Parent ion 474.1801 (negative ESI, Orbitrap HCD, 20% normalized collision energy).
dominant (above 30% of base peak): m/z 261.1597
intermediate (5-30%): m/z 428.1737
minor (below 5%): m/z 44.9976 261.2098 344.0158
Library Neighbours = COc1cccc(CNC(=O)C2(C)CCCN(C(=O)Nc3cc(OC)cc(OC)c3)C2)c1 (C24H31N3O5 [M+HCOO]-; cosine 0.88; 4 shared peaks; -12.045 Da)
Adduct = [M+HCOO]-
Neutral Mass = 429.1819
Formula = C23H28ClN3O3
Name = N1-(3-CHLORO-4-METHYLPHENYL)-N4-[(3-METHOXYPHENYL)METHYL]-4-METHYLPIPERIDINE-1,4-DICARBOXAMIDE
Smiles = COc1cccc(CNC(=O)C2(C)CCN(C(=O)Nc3ccc(C)c(Cl)c3)CC2)c1
